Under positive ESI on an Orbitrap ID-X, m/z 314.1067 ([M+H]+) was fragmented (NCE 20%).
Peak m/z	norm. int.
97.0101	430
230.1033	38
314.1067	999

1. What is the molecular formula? C15H15N5OS
2. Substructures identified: amide; thiophene; pyrazole
3. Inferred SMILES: Cc1cc(C)n(-c2ccc(C(=O)NCc3cccs3)nn2)n1
